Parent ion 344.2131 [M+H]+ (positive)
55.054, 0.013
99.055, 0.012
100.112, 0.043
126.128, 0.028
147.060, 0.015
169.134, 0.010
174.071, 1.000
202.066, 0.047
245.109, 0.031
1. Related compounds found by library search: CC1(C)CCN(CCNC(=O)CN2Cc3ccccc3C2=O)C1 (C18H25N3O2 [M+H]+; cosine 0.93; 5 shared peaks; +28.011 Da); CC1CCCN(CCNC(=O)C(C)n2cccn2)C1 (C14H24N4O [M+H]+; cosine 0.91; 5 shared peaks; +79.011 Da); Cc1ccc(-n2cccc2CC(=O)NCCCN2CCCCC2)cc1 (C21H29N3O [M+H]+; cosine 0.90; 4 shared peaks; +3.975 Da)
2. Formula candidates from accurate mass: C20H26FN3O (-0.5 ppm), C11H29N5O7 (-2.5 ppm), C23H25N3 (+2.8 ppm), C17H27F2N3O2 (-3.8 ppm), C13H23F2N9 (+4.0 ppm); 11 CHNOPSFCl formulas within 5 ppm
3. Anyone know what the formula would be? C20H26FN3O
4. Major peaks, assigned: 245.109 C14H14FN2O+; 202.066 C12H9FNO+; 174.071 C11H9FN+; 100.112 C6H14N+
5. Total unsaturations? 9
6. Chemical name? 2-[1-(4-FLUOROPHENYL)-1H-PYRROL-2-YL]-N-[2-(2-METHYLPIPERIDIN-1-YL)ETHYL]ACETAMIDE
7. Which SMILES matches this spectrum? CC1CCCCN1CCNC(=O)Cc1cccn1-c1ccc(F)cc1
8. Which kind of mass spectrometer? Orbitrap ID-X
9. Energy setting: NCE 60
